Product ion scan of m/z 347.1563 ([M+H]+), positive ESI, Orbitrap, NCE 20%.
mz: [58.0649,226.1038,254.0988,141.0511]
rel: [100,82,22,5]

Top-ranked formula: C19H20F2N2O2. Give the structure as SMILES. CC(C(=O)NC(C)(C)C(=O)Nc1ccccc1)c1c(F)cccc1F.
